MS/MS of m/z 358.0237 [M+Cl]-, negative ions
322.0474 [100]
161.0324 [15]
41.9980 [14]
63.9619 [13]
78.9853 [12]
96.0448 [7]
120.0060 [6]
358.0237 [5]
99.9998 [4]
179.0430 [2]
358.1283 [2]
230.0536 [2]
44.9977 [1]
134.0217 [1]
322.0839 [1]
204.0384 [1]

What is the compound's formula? C11H12F3N3O3S. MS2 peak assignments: 322.0474 C11H11F3N3O3S-, 96.0448 C5H6NO-, 78.9853 CH3O2S-, 63.9619 O2S-, 41.9980 CNO-. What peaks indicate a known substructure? 41.9980 = cyanate. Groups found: amide, sulfone, pyrimidine, trifluoromethyl. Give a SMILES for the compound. Cc1nc(C(=O)NC2CCS(=O)(=O)C2)cc(C(F)(F)F)n1. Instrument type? Orbitrap ID-X. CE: merged NCE 15/20/60.
